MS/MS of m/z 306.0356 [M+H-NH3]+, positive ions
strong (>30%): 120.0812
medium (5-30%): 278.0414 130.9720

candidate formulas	C8H15ClN8S2 (-0.3 ppm), C11H16FN2O4PS (-1.1 ppm), C15H15ClN2O2S (+1.9 ppm), C13H20ClO3PS (-3.3 ppm), C13H6N8O3 (-4.4 ppm); 96 CHNOPSFCl formulas within 10 ppm
formula	C15H15ClN2O2S
groups	amide, benzene ring, thiophene, aryl chloride
smiles	c1cccc(C(C)(NC(=O)Cc2ccc(Cl)s2)C(N)=O)c1
instrument	Bruker timsTOF Pro 2
collision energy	20 eV
ccs	167.7
